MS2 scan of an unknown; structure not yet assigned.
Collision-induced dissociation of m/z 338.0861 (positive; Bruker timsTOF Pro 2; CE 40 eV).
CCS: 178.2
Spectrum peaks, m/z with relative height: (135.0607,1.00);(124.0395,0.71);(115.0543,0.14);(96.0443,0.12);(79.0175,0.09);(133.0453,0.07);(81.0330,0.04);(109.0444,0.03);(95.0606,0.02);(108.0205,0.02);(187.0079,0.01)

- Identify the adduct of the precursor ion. [M+H]+
- Hallmark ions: 109.0444 = fluorobenzyl
- Top-ranked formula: C16H16FNO4S
- Can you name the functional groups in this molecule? amide; benzene ring; furan; aryl fluoride
- Report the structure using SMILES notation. CS(=O)(=O)Cc1ccc(C(=O)NC2CCc3c(F)cccc32)o1
- Proper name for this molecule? N-(4-fluoro-2,3-dihydro-1H-inden-1-yl)-5-(methanesulfonylmethyl)furan-2-carboxamide
